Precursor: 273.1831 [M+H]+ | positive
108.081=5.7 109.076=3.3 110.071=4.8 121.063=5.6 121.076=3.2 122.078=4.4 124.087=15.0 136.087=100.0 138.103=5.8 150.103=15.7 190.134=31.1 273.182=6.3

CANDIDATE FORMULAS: C13H24F4O (-1.9 ppm), C16H23F3 (+2.3 ppm), C14H20N6 (+3.2 ppm), C18H24O2 (-6.6 ppm), C11H24N6S (-9.2 ppm); 9 CHNOPSFCl formulas within 10 ppm
FORMULA: C14H20N6
FRAGMENTS: 190.134 C11H16N3+; 150.103 C8H12N3+; 138.103 C7H12N3+; 136.087 C7H10N3+; 124.087 C6H10N3+
SMILES: Cc1nc(C)c(C)c(N2CCC(c3nncn3C)C2)n1
INSTRUMENT: Bruker timsTOF Pro 2
COLLISION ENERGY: 40 eV
CCS: 163.5
